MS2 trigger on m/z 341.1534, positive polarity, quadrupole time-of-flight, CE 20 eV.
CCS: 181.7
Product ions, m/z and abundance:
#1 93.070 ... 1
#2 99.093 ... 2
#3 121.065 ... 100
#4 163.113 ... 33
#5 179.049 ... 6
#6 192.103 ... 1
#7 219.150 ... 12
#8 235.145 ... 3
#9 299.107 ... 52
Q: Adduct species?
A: [M+H]+
Q: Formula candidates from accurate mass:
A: C24H20O2 (-0.6 ppm), C16H24N2O4S (+1.3 ppm), C18H26Cl2N2 (-3.5 ppm), C14H27ClFN2O2P (-6.3 ppm), C12H20N8O2S (+9.2 ppm); 58 CHNOPSFCl formulas within 10 ppm
Q: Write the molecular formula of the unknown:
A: C16H24N2O4S
Q: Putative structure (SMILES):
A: CC(C)Oc1ccc(CCNC(=O)C2CCN(C)S2(=O)=O)cc1
